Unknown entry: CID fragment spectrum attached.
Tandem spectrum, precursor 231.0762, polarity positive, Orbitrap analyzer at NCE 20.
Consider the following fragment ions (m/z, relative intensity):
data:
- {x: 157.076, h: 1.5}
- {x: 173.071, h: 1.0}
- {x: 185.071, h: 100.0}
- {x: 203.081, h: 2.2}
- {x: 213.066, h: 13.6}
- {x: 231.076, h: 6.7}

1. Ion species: [M+H]+
2. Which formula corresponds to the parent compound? C12H10N2O3
3. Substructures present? carboxylic acid; benzene ring
4. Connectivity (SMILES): c1(=O)ccc(-c2ccccc2)nn1CC(=O)O
